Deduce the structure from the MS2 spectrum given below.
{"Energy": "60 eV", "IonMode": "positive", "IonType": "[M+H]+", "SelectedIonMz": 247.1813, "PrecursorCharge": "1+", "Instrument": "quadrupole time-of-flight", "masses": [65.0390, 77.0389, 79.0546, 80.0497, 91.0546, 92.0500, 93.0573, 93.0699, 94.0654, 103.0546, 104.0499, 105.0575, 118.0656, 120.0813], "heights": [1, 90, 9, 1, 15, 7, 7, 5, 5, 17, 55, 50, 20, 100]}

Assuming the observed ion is [M+H]+, M is 247.1813 - 1.0073 = 246.1740 Da.
Entry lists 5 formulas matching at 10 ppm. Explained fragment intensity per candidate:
C15H22N2O +3.3 ppm, 98%
C13H27O2P -3.4 ppm, 0%
C14H27ClO -4.1 ppm, 0%
C8H19FN8 +9.6 ppm, 20%
With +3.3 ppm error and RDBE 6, C15H22N2O fits the fragments better than the alternatives.
Explained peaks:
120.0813 C8H10N+, loss of C7H13NO
118.0656 C8H8N+, loss of C7H15NO
105.0575 C7H7N+, loss of C8H16NO
104.0499 C7H6N+, loss of C8H17NO
103.0546 C8H7+, loss of C7H16N2O
91.0546 C7H7+, loss of C8H16N2O
77.0389 C6H5+, loss of C9H18N2O; phenyl
Correct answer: CN(CC(=O)NC1CCCCC1)c1ccccc1 with formula C15H22N2O
